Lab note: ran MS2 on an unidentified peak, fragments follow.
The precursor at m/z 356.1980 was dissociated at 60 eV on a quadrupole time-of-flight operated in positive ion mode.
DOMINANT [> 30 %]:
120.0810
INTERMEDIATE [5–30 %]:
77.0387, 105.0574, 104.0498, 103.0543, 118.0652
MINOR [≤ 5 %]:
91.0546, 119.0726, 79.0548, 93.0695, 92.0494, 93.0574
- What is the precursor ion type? [M+H]+
- Monoisotopic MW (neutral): 355.1896
- Proposed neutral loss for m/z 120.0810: C12H16N2O3
- What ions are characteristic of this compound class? 77.0387 = phenyl
- Give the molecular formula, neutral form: C20H25N3O3
- Rings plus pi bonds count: 10
- Which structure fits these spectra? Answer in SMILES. Cc1ccoc1C(=O)NC1CCN(C(=O)CN(C)c2ccccc2)CC1
